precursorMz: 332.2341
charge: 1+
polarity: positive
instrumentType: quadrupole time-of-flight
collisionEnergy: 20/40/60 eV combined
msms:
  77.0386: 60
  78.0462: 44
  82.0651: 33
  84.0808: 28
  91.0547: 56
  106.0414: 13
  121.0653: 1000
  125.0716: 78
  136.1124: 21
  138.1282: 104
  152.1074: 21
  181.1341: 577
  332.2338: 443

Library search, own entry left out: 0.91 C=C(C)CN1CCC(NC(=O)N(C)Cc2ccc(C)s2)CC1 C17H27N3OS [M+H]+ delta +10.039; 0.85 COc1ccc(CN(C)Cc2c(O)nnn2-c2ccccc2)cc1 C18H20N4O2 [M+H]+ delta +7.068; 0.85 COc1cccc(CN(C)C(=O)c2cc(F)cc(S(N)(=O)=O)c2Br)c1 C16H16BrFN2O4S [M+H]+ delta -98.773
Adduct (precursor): [M+H]+
Chemical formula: C19H29N3O2
Calc. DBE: 7
Inferred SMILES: C=C(C)CN1CCC(NC(=O)N(C)Cc2ccc(OC)cc2)CC1
